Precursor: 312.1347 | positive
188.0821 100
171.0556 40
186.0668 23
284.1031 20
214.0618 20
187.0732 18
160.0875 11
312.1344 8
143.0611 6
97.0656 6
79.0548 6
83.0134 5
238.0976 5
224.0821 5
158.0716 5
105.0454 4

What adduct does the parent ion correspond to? [M+H]+
Proposed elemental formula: C17H17N3O3
Major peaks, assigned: 284.1031 C15H14N3O3+, 214.0618 C11H8N3O2+, 188.0821 C10H10N3O+, 186.0668 C10H8N3O+, 171.0556 C10H7N2O+, 160.0875 C9H10N3+, 143.0611 C9H7N2+, 97.0656 C6H9O+
Structure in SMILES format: O=C(Nc1ccc(Oc2cccnc2)nc1)C1C2CCCOC21
Putative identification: rac-(1R,6R,7R)-N-[6-(pyridin-3-yloxy)pyridin-3-yl]-2-oxabicyclo[4.1.0]heptane-7-carboxamide
Instrument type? Bruker timsTOF Pro 2
CE: 40 eV
CCS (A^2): 188.8
